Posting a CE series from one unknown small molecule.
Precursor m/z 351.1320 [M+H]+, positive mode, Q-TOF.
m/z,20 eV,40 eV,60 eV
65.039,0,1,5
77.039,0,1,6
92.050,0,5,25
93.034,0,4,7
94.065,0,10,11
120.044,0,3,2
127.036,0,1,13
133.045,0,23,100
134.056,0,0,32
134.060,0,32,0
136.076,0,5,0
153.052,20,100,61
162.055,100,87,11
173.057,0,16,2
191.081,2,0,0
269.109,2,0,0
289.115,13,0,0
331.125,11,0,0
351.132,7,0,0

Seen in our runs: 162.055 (C9H8NO2+) tops the low-energy scan, 133.045 (C9H6F+) tops the high-energy scan.
- what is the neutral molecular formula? C18H17F3N2O2
- Tentative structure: CC(=O)Nc1cccc(C(=O)NCCc2ccc(C(F)(F)F)cc2)c1
